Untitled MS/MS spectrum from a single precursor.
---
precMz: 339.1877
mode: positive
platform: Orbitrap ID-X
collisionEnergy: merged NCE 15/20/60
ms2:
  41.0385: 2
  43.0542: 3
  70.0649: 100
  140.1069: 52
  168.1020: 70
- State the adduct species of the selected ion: [M+H]+
- Molecular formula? C18H24F2N2O2
- Groups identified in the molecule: amide, benzene ring, pyrrolidine, aryl fluoride
- Deduced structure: CCN(Cc1c(F)cccc1F)C(=O)C1CCCN1C(=O)C(C)C
